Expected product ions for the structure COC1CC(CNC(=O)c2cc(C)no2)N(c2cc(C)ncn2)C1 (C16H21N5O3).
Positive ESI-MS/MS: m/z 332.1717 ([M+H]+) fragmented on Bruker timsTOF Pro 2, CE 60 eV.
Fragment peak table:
174.1033[239](C10H12N3+) 160.0870[109](C9H10N3+) 159.0800[109] 147.0933[60](C9H11N2+) 146.0740[113](C8H8N3+) 134.0724[1000](C7H8N3+) 133.0762[55](C8H9N2+) 122.0721[128](C6H8N3+) 110.0247[167](C5H4NO2+) 109.0640[105] 107.0614[141](C6H7N2+) 93.0454[319](C5H5N2+) 82.0535[92](C4H6N2+) 82.0294[175](C4H4NO+) 81.0453[81](C4H5N2+) 80.0500[85](C5H6N+)
CCS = 184.2
